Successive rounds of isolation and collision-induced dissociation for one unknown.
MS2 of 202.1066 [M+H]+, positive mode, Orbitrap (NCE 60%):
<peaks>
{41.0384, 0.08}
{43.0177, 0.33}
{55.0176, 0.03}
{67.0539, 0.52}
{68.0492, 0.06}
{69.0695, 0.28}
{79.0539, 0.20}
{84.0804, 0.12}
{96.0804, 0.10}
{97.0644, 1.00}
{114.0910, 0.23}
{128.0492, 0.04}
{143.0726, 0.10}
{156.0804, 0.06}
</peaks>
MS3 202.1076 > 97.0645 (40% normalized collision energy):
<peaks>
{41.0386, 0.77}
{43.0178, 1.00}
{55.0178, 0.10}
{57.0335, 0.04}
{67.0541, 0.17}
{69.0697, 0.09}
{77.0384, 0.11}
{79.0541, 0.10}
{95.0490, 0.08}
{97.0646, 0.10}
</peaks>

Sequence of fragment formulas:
C9H16NO4+ -(C3H7NO3)-> C6H9O+
formula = C9H15NO4
smiles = CC(=O)NC(C(=O)O)C1CCOCC1
